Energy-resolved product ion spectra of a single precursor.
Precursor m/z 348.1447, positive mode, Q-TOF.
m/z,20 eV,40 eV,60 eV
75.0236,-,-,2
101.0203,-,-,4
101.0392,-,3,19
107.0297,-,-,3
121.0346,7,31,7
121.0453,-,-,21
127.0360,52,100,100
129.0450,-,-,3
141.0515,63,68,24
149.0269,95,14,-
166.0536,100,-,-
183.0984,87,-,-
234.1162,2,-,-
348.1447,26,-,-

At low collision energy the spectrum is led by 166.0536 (C5H12NO3S+); at high energy, 127.0360 (C7H5F2+) takes over.
1. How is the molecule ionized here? [M+H]+
2. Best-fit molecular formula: C16H23F2NO3S
3. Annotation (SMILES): CC(C)(C)C(NC(=O)CCCS(C)(=O)=O)c1ccc(F)cc1F
